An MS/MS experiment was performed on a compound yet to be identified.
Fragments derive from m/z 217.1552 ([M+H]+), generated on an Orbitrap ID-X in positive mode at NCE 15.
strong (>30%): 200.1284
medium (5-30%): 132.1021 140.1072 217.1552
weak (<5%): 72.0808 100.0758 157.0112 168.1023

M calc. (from [M+H]+): 217.1552 - 1.0073 = 216.1479 Da
Formula: C10H20N2O3 | error +2.5 ppm | RDBE 2 | only hit within 5 ppm
Formulas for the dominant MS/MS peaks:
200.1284 C10H18NO3+, loss of ammonia (H3N)
168.1023 C9H14NO2+, loss of CH7NO
140.1072 C8H14NO+, loss of C2H7NO2
132.1021 C6H14NO2+, loss of C4H7NO
These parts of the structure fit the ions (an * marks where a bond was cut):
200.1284 *CCCC(=O)NCC(C)(C)C(=O)OC
168.1023 *CCCC(=O)NCC(C)(C)C(*)=O
140.1072 *CCCC(=O)NCC(*)(C)C
132.1021 *NCC(C)(C)C(=O)OC
So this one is methyl 3-(4-aminobutanamido)-2,2-dimethylpropanoate, C10H20N2O3, with SMILES COC(=O)C(C)(C)CNC(=O)CCCN.
